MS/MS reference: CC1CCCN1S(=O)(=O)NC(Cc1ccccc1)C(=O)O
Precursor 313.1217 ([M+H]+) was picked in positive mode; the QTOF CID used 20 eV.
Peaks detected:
Low (≤ 5 %): 84.0811 | Mid (5–30 %): 148.0432,313.1213 | High (> 30 %): 120.0815,267.1163
Ion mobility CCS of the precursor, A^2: 164.3
